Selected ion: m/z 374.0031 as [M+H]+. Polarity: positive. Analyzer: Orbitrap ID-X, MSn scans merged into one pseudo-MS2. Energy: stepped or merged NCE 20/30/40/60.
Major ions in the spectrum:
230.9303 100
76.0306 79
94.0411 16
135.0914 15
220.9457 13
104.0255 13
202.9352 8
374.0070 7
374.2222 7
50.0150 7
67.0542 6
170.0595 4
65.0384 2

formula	C17H12INO
precursor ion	C17H13INO+
fragments	230.9303 C7H4IO+, 202.9352 C6H4I+, 170.0595 C11H8NO+, 104.0255 C7H4O+, 76.0306 C6H4+, 50.0150 C4H2+
smiles	O=C(c1ccc(I)cc1)c1c[nH]cc1-c1ccccc1
